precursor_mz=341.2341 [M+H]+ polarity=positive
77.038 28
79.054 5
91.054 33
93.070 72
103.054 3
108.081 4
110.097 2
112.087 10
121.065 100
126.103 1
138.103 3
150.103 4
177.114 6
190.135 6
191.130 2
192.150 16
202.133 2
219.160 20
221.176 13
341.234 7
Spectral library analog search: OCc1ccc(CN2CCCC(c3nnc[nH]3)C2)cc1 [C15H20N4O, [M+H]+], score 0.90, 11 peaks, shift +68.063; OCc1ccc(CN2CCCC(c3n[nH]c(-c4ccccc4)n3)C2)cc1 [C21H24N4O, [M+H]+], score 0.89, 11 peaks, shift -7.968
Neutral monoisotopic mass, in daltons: 340.2263
Which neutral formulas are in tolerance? C20H28N4O (+1.5 ppm), C15H34FN2O3P (-6.7 ppm), C17H32N4OS (-8.4 ppm); 22 CHNOPSFCl formulas within 10 ppm
Formula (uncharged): C20H28N4O
Exercise: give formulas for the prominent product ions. 221.176 C12H21N4+; 219.160 C12H19N4+; 192.150 C11H18N3+; 121.065 C8H9O+; 112.087 C5H10N3+; 93.070 C7H9+; 91.054 C7H7+; 77.038 C6H5+
Characteristic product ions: 91.054 = benzyl/tropylium; 77.038 = phenyl
Suggested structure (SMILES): CC(C)c1n[nH]c(C2CN(Cc3ccc(CO)cc3)CC2C2CC2)n1
Known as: (4-{[(3R,4R)-3-cyclopropyl-4-[3-(propan-2-yl)-1H-1,2,4-triazol-5-yl]pyrrolidin-1-yl]methyl}phenyl)methanol
Instrument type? Bruker timsTOF Pro 2
Which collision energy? 40 eV
CCS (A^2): 187.6
